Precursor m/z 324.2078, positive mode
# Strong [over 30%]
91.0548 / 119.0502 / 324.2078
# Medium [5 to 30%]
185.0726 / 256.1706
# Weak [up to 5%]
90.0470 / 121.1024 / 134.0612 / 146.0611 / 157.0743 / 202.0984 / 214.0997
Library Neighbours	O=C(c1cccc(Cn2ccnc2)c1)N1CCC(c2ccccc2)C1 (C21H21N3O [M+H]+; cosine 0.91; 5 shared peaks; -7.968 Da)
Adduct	[M+H]+
Candidate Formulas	C17H26FN3O2 (-1.2 ppm), C20H25N3O (+2.4 ppm), C14H27F2N3O3 (-4.7 ppm); 16 CHNOPSFCl formulas within 10 ppm
Formula	C20H25N3O
Smiles	CC(C)C1N(C(=O)c2cccc(Cn3ccnc3)c2)CC12CCC2
Instrument	Bruker timsTOF Pro 2
Collision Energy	20/40/60 eV combined
Ccs	192.9
